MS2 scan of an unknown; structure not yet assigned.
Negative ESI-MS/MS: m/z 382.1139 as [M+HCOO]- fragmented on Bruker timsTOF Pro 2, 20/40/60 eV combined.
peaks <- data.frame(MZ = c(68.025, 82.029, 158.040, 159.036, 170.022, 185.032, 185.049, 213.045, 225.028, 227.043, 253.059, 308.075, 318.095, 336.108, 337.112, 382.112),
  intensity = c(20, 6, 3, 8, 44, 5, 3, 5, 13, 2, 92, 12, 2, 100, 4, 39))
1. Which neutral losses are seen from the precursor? CH2O2 (formic acid from the adduct) to 336.108
2. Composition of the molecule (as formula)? C15H14F3N5O
3. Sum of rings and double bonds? 10
4. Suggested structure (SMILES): N#Cc1cc(N2CCC(O)(Cn3ccnn3)C2)ccc1C(F)(F)F
